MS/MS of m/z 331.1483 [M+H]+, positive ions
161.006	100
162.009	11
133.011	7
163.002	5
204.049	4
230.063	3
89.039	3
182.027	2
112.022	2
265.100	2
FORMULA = C18H22N2O2S
SMILES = C(=O)(c1cc2ccccc2s1)N1CCN(C2CCCC2O)CC1
INSTRUMENT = Bruker timsTOF Pro 2
COLLISION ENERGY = 40 eV
CCS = 184.5
